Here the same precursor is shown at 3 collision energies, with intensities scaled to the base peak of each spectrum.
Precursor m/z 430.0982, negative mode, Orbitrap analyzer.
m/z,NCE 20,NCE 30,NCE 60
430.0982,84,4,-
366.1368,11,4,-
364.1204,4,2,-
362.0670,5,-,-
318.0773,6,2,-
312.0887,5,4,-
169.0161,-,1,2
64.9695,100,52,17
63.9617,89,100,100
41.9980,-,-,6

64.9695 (HO2S-) dominates at low energy and 63.9617 (O2S-) at high energy.
Q: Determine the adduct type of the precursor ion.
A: [M-H]-
Q: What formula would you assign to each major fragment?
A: 366.1368 C21H21ClN3O-, 64.9695 HO2S-, 63.9617 O2S-
Q: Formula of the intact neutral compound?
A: C21H22ClN3O3S
Q: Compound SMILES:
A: O=C(NCCc1c[nH]c2ccccc12)c1ccc(Cl)c(N2CCCCS2(=O)=O)c1
